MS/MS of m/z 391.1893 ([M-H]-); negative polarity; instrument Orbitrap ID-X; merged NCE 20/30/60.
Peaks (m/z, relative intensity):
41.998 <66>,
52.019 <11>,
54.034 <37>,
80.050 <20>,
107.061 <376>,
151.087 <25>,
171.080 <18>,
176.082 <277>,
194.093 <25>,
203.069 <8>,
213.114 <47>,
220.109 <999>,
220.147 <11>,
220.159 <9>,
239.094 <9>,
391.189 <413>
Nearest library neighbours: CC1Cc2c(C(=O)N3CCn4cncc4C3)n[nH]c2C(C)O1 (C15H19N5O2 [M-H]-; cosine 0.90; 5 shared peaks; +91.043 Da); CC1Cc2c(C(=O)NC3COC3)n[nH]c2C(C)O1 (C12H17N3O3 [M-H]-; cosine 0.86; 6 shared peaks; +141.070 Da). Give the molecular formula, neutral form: C21H24N6O2. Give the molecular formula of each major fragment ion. 220.109 C11H14N3O2-; 213.114 C12H13N4-; 176.082 C9H10N3O-; 107.061 C6H7N2-; 54.034 C3H4N-; 41.998 CNO-. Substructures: amide, benzene ring, pyrazole. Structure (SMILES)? N1(C(=O)c2n[nH]c3c2CC(C)OC3C)CCn2c(Cc3ccccc3)nnc2C1.
